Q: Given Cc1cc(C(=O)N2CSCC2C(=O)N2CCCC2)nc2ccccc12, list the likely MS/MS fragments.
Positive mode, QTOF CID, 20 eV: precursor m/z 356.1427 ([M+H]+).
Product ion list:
142.0661 5 C10H8N+
170.0611 5 C11H8NO+
257.0749 100 C14H13N2OS+
285.0698 65 C15H13N2O2S+
356.1441 39 C19H22N3O2S+
